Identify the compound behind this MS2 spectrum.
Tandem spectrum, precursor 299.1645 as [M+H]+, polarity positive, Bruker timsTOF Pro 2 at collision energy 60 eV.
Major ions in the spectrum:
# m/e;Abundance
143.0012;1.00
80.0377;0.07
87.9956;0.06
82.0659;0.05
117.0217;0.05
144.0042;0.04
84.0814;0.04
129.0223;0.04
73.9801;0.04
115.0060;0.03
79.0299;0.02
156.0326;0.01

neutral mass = 298.1560
precursor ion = C14H24ClN4O+
fragments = 143.0012 C5H4ClN2O+, 117.0217 C4H6ClN2+, 84.0814 C5H10N+, 82.0659 C5H8N+, 80.0377 C4H4N2+
formula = C14H23ClN4O
rdbe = 5
groups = amide; tertiary amine; pyrrolidine; pyrazole; aryl chloride
smiles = N(CC1CCN(CC(C)C)C1)C(=O)c1c(Cl)cnn1C
